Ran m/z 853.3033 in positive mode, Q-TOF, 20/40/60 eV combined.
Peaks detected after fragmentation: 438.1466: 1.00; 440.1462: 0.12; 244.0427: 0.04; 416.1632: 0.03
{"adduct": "[2M+Na]+", "formula": "C21H25N3O4S", "rdbe": "11"}
